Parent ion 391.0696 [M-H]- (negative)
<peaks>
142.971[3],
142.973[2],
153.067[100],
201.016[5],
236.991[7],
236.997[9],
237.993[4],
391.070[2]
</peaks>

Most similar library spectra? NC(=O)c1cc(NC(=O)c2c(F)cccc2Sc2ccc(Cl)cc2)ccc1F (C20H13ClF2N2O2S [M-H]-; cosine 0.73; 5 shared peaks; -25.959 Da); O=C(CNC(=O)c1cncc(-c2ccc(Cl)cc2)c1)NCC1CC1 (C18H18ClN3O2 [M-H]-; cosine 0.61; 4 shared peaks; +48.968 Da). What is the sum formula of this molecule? C19H18ClFN2O2S. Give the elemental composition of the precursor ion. C19H17ClFN2O2S-. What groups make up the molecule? amide; lactam; benzene ring; aryl fluoride; aryl chloride. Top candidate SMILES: CC1CCNC(=O)C1NC(=O)c1c(F)cccc1Sc1ccc(Cl)cc1. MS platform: Bruker timsTOF Pro 2. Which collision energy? stepped 20/40/60 eV. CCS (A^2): 190.0.
